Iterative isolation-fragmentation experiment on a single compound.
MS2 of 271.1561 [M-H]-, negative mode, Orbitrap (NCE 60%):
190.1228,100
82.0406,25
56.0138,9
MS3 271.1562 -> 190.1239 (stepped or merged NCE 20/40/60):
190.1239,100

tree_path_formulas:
C15H19N4O- -(C3H3N3)-> C12H16NO-
{"formula": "C15H20N4O", "smiles": "CN(Cc1ncn[nH]1)C(=O)c1ccccc1C(C)(C)C"}
